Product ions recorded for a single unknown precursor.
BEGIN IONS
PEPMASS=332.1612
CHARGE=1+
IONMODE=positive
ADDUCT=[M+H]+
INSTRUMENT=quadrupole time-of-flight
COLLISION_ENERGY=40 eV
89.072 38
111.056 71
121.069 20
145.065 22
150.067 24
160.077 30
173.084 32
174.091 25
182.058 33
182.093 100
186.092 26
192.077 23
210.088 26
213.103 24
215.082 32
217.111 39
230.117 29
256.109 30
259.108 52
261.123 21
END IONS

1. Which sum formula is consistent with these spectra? C17H21N3O4
2. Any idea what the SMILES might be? O(C)c1cccc(C2CN(c3cc(O)nc(COC)n3)CCO2)c1
